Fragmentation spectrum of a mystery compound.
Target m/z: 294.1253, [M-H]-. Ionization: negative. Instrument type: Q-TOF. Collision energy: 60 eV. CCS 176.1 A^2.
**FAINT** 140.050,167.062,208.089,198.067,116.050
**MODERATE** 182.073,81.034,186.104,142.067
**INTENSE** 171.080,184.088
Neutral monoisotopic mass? 295.1321
Which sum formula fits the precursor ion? C17H16N3O2-
Exercise: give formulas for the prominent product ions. 186.104 C11H12N3-; 184.088 C11H10N3-; 182.073 C11H8N3-; 142.067 C10H8N-; 81.034 C5H5O-
Formula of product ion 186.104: C11H12N3-
Which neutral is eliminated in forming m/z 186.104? C6H4O2
What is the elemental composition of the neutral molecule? C17H17N3O2
Rings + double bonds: 11
Groups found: amide, benzene ring, furan, pyrazole
Structure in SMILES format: C(=O)(Nc1cc(-c2ccccc2C)nn1C)c1ccoc1C
Molecule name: 2-methyl-N-[1-methyl-3-(2-methylphenyl)-1H-pyrazol-5-yl]furan-3-carboxamide
